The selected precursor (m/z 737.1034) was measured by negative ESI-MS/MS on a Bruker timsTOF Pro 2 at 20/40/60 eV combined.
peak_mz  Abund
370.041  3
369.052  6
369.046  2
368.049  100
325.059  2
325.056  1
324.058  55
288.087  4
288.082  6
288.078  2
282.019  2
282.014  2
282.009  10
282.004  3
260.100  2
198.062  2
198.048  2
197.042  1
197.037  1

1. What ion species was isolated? [2M-H]-
2. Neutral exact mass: 369.0550
3. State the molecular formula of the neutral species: C15H16ClN3O4S
